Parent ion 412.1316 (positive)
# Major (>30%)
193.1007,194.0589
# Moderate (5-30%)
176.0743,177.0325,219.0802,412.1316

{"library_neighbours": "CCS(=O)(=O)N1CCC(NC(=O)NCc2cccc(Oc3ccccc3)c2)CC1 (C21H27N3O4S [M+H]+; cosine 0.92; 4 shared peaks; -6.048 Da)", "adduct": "[M+H]+", "neutral_mass": "411.1240", "formula": "C16H21F4N3O3S", "fragments": "194.0589 C8H8F4N+, 193.1007 C7H17N2O2S+, 176.0743 C7H14NO2S+", "groups": "sulfonamide, urea, benzene ring, piperidine, trifluoromethyl, aryl fluoride", "smiles": "CCS(=O)(=O)N1CCC(NC(=O)NCc2ccc(F)cc2C(F)(F)F)CC1", "instrument": "Orbitrap ID-X", "collision_energy": "15% (normalized)"}
